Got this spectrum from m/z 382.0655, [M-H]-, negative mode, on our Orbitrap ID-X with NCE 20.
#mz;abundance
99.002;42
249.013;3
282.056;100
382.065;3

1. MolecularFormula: C19H14FN3O3S
2. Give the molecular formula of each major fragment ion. 99.002 C3H3N2S-
3. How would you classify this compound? Isoindoles and derivatives / Isoindolines
4. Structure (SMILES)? c1c(F)ccc(O)c1C(C(=O)Nc1nccs1)N1Cc2ccccc2C1=O
